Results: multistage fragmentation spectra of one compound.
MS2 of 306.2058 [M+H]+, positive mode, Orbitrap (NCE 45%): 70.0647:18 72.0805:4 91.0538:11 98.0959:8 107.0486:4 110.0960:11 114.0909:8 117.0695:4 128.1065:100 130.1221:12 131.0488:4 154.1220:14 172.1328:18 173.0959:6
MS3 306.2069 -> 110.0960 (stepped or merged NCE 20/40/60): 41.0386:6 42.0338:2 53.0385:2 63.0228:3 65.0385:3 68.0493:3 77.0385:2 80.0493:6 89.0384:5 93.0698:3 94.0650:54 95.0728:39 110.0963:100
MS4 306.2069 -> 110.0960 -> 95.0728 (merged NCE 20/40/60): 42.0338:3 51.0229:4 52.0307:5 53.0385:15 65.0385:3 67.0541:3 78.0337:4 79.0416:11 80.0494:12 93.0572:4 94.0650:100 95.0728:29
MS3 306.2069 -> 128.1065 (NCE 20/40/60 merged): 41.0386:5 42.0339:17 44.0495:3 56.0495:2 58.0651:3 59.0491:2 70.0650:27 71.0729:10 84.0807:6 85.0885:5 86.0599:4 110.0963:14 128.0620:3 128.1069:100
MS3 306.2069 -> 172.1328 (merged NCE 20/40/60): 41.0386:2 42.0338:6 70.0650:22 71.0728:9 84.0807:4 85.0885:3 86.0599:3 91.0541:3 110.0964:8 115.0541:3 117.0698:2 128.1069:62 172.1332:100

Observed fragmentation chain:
C18H28NO3+ -(C11H16O3)-> C7H12N+ -(CH3)-> C6H9N+
C18H28NO3+ -(C11H14O2)-> C7H14NO+
C18H28NO3+ -(C9H10O)-> C9H18NO2+
Question: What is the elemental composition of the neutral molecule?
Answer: C18H27NO3
Question: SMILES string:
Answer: C=CCc1ccccc1OCC(O)CN1CC(C)OC(C)C1
